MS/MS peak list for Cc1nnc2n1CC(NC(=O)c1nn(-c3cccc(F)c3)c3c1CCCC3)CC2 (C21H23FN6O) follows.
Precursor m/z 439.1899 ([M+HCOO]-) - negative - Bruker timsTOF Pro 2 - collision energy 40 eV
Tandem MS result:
215.0982 100 C13H12FN2-
352.1847 5
393.1811 12 C21H22FN6O-
CCS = 279.7
